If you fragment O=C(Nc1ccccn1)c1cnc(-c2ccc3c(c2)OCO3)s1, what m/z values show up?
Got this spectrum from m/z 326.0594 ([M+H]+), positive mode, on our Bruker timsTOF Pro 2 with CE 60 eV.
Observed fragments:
# dominant
147.032 / 204.012 / 146.024
# intermediate
148.022 / 78.034
# minor
121.029 / 174.001 / 160.040 / 176.017 / 177.001
Ion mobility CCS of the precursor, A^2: 176.8
